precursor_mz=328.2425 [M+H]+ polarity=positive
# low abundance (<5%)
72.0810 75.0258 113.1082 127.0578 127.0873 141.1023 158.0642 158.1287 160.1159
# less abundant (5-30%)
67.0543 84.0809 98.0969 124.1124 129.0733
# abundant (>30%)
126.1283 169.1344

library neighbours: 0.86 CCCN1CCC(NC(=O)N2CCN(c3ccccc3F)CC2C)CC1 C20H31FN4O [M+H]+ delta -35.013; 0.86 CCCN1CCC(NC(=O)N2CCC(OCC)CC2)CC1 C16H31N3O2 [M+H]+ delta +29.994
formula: C17H33N3OS
smiles: C1CC(SCC)CC1N(C)C(=O)NC1CCN(CCC)CC1
instrument: Bruker timsTOF Pro 2
collision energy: 40 eV
ccs: 182.3
